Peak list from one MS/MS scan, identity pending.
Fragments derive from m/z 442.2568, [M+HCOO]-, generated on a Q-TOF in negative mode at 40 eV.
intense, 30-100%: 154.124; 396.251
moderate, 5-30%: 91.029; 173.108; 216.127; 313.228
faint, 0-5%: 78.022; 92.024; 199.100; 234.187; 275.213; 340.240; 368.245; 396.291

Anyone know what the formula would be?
C21H31N7O
Predicted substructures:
amide; aniline nitrogen; pyrrolidine
Annotated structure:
CC1(C(=O)NCC23CCCC2CN(c2ccc4nnnn4n2)C3)CCCCCC1
